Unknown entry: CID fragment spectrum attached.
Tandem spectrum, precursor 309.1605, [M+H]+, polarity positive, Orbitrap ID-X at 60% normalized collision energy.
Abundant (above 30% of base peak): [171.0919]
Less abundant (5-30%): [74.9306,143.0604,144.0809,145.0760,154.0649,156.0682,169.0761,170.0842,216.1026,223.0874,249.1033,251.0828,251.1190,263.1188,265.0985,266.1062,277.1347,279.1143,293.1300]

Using [M+H]+, the arithmetic 309.1605 - 1.0073 gives 308.1532 Da for M.
Candidate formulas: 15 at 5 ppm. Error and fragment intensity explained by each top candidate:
C10H22FN6O2P +2.1 ppm, 87%
C19H20N2O2 +2.4 ppm, 97%
C9H18F2N8O2 +3.7 ppm, 90%
C19H20N2O2 explains the most fragment signal, so it is taken as the formula (+2.4 ppm, 11 rings plus double bonds).
Assigned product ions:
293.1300 C18H17N2O2+, loss of CH4
265.0985 C16H13N2O2+, loss of C3H8
251.1190 C16H15N2O+, loss of C3H6O
171.0919 C11H11N2+, loss of C8H10O2
169.0761 C11H9N2+, loss of C8H12O2
Substructures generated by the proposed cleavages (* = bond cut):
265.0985 *N=C(C(*)=Cc1ccc(OC)cc1OC)c1cccnc1
171.0919 *C=C1CCCN=C1c1cccnc1
169.0761 *C=C1CCCN=C1c1cccnc1
Compound: Gts-21. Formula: C19H20N2O2. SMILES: COc1ccc(C=C2CCCN=C2c2cccnc2)c(OC)c1.
